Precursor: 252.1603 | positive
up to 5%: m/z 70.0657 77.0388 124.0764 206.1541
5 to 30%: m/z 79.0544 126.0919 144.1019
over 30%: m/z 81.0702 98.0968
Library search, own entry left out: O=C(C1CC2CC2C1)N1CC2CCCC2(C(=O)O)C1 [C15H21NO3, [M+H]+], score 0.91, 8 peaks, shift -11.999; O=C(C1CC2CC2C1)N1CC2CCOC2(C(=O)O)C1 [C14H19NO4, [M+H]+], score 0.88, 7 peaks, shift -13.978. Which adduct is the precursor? [M+H]+. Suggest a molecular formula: C14H21NO3. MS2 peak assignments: 98.0968 C6H12N+; 81.0702 C6H9+; 79.0544 C6H7+. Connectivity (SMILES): CC1(C(=O)O)CCCN(C(=O)C2CC=CCC2)C1. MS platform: Bruker timsTOF Pro 2. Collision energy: 40 eV. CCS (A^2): 154.4.
